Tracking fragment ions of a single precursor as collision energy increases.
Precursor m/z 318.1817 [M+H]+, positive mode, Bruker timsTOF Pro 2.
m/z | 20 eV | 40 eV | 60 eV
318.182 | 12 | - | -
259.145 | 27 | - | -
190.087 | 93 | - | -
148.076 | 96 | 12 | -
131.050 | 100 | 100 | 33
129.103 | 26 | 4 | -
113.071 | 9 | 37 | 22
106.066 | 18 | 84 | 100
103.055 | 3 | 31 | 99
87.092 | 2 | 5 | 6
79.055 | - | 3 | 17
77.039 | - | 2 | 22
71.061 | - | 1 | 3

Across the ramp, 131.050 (C9H7O+) is the base peak at the low end and 106.066 (C7H8N+) at the high end.
Question: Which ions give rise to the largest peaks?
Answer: 259.145 C15H19N2O2+, 190.087 C11H12NO2+, 148.076 C9H10NO+, 131.050 C9H7O+, 129.103 C6H13N2O+, 113.071 C5H9N2O+, 106.066 C7H8N+, 103.055 C8H7+
Question: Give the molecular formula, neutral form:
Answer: C17H23N3O3
Question: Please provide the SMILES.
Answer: CC(=O)NC(CC(=O)N1CCN(C(C)=O)CC1)c1ccccc1
